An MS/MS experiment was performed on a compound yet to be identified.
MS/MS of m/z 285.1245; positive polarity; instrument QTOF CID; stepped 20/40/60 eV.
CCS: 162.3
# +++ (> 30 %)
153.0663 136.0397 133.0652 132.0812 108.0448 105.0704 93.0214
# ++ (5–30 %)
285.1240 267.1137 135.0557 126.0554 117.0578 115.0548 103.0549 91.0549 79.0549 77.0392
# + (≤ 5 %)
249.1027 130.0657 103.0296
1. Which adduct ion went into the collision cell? [M+H]+
2. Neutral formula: C16H16N2O3
3. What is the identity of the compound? 6-methoxy-N-(3-phenyloxetan-3-yl)pyridine-2-carboxamide
4. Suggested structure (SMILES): C1OCC1(NC(=O)c1cccc(OC)n1)c1ccccc1
